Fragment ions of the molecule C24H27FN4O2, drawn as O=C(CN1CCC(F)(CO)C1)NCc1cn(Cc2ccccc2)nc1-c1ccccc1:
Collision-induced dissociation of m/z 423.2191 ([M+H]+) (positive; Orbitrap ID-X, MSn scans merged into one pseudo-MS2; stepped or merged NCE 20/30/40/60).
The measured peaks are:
strong (>30%): 91.054 [C7H7+]	65.039 [C5H5+]. medium (5-30%): 247.123 [C17H15N2+]	132.082 [C6H11FNO+]	63.023	51.023 [C4H3+]. weak (<5%): 235.123 [C16H15N2+]	41.039 [C3H5+].
